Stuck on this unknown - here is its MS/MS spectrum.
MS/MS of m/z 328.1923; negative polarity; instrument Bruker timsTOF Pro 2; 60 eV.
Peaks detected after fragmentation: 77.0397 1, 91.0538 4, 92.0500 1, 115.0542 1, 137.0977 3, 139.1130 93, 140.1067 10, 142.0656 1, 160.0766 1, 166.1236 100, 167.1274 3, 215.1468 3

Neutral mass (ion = [M-H]-): 328.1923 + 1.0073 = 329.1996 Da.
Within 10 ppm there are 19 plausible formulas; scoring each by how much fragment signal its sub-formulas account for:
C20H27NO3 +1.5 ppm, 97%
C13H24FN7O2 +6.2 ppm, 98%
C16H23N7O +9.6 ppm, 97%
Product-ion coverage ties C20H27NO3 with C13H24FN7O2; formula assigned as C20H27NO3 (+1.5 ppm, RDBE 8).
Taking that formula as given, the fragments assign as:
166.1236 C10H16NO-, loss of C10H10O2
140.1067 C8H14NO-, loss of C12H12O2
139.1130 C9H15O-, loss of C11H11NO2
137.0977 C9H13O-, loss of C11H13NO2
91.0538 C7H7-, loss of C13H19NO3
Fragment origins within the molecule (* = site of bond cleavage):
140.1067 *N(*)C(=O)C1CCCC(C)C1
Everything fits C1CC(C)CC(C(=O)N2CCC(c3ccccc3C(=O)O)CC2)C1, a C20H27NO3 molecule.
